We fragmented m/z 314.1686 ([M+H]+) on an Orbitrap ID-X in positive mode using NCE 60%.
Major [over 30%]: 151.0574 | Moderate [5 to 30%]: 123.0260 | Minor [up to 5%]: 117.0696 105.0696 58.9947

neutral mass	313.1613
candidate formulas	C18H23N3S (+0.2 ppm), C17H25ClFNO (+1.4 ppm), C8H21F2N9S (+1.5 ppm), C14H26ClF2NO2 (-2.2 ppm); 11 CHNOPSFCl formulas within 5 ppm
formula	C18H23N3S
precursor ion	C18H24N3S+
fragments	151.0574 C9H11S+; 123.0260 C7H7S+
rdbe	9
smiles	c1ccc(N2CCN(Cc3csc4c3CCCC4)CC2)nc1
name	1-(PYRIDIN-2-YL)-4-[(4,5,6,7-TETRAHYDRO-1-BENZOTHIOPHEN-3-YL)METHYL]PIPERAZINE
